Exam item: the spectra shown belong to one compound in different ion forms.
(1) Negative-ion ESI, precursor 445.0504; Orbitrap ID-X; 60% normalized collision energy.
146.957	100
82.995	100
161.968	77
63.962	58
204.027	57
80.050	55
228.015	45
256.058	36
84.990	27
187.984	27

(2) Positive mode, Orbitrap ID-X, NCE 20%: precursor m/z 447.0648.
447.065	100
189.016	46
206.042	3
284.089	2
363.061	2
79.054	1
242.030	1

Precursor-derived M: 446.0577 from 445.0504 as [M-H]-, 446.0575 from 447.0648 as [M+H]+.
Question: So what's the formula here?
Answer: C18H17F3N2O4S2
Question: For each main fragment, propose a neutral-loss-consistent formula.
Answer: from the [M-H]- precursor, 84.990 CF3O-; 80.050 C5H6N-; 63.962 O2S-
Question: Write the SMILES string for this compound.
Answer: O=C(c1ccc(OC(F)(F)F)cc1)N1CC2CC1CC2NS(=O)(=O)c1cccs1
